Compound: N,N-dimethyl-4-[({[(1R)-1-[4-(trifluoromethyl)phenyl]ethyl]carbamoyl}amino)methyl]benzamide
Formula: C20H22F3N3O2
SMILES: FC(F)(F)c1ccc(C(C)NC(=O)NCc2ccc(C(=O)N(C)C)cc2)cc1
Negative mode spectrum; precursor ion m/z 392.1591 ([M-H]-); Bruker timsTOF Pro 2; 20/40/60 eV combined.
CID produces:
104.048 <8>
145.027 <66> <C7H4F3->
148.076 <19> <C9H10NO->
168.065 <4>
175.087 <12> <C10H11N2O->
188.074 <4>
199.025 <24> <C9H4F3NO->
203.082 <69> <C11H11N2O2->
214.049 <28> <C10H7F3NO->
220.106 <6>
392.158 <100> <C20H21F3N3O2->
CCS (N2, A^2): 196.3
